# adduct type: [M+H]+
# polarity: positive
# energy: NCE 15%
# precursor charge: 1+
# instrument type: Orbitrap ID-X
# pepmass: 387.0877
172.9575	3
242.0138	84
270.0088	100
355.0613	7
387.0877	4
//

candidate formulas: C17H20Cl2N2O4 (+1.1 ppm), C15H18F4O5S (-1.8 ppm), C23H15ClN2O2 (-4.6 ppm); 100 CHNOPSFCl formulas within 5 ppm
formula: C17H20Cl2N2O4
smiles: COC(=O)C(C)CNC(=O)C1CCCN1C(=O)c1cc(Cl)cc(Cl)c1
name: methyl 3-{[1-(3,5-dichlorobenzoyl)pyrrolidin-2-yl]formamido}-2-methylpropanoate
